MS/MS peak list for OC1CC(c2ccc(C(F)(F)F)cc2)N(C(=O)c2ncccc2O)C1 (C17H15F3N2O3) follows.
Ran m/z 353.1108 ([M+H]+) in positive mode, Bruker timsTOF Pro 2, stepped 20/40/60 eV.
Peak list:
Dominant (30-100%): 94.029 [C5H4NO+],181.061 [C8H9N2O3+],335.101 [C17H14F3N2O2+],122.024 [C6H4NO2+],214.085 [C11H11F3N+],177.052 [C11H7F2+]. Intermediate (5-30%): 128.063 [C10H8+],197.058 [C11H8F3+],353.111 [C17H16F3N2O3+],163.051 [C8H7N2O2+],194.078 [C11H10F2N+]. Minor (0-5%): 317.090 [C17H12F3N2O+],108.044 [C6H6NO+],66.034 [C4H4N+],315.093 [C17H13F2N2O2+],135.056 [C7H7N2O+].
